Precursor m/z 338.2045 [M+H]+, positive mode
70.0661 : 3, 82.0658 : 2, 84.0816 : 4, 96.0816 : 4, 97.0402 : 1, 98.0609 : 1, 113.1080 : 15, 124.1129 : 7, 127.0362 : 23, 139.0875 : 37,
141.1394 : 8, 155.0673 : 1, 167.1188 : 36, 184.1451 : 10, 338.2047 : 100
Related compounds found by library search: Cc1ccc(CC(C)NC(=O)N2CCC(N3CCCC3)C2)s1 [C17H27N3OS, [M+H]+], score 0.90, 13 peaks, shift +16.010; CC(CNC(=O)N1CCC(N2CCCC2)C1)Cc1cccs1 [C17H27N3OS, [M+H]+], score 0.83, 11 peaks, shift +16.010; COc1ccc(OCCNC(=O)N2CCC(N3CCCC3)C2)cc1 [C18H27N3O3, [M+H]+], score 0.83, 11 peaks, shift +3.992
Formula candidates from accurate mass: C13H23N9O2 (-0.7 ppm), C18H25F2N3O (+1.9 ppm), C17H27N3O4 (-8.7 ppm); 22 CHNOPSFCl formulas within 10 ppm
Which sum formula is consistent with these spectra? C18H25F2N3O
Precursor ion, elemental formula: C18H26F2N3O+
Identify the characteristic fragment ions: 70.0661 = pyrrolinium (proline/pyrrolidine immonium)
How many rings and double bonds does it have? 7
Which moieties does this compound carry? tertiary amine; urea; benzene ring; pyrrolidine; aryl fluoride
Enter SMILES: CCC(NC(=O)N1CCC(N2CCCC2)C1)c1cc(F)ccc1F
MS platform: Bruker timsTOF Pro 2
Collision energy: 20/40/60 eV combined
CCS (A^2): 174.8
